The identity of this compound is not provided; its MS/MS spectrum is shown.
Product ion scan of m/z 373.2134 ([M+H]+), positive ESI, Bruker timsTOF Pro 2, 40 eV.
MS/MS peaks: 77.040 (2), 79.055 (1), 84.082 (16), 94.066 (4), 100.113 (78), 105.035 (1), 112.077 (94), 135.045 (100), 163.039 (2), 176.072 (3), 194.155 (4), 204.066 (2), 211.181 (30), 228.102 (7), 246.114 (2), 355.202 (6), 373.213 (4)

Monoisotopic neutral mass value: 372.2049. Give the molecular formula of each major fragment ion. 211.181 C12H23N2O+, 135.045 C8H7O2+, 112.077 C6H10NO+, 100.113 C6H14N+, 84.082 C5H10N+. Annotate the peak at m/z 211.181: C12H23N2O+. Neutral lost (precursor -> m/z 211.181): C9H6O3. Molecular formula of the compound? C21H28N2O4. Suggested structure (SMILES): CC1CCCN(C(=O)C2CCN(C(=O)Cc3ccc4c(c3)OCO4)CC2)C1.
